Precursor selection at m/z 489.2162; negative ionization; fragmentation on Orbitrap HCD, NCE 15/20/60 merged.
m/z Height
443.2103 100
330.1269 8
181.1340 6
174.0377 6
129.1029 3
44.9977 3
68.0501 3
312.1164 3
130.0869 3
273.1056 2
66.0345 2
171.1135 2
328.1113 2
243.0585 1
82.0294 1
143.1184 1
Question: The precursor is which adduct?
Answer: [M+HCOO]-
Question: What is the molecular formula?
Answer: C23H32N4O3S
Question: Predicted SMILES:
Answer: C1C(O)CN(C(=O)C(N)C(C)(C)C)C1C(=O)NC(C)c1ccc(-c2scnc2C)cc1
Question: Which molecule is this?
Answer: E3 ligase Ligand 1A
